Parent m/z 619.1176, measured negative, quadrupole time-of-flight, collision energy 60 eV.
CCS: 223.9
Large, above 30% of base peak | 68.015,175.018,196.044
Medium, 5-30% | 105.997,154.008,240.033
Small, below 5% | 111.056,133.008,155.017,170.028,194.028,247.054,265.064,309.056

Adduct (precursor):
[2M-H]-
Which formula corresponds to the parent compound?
C13H14N2O5S
Give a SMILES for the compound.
Cc1ccc(S(=O)(=O)NC(C)c2ccon2)cc1C(=O)O
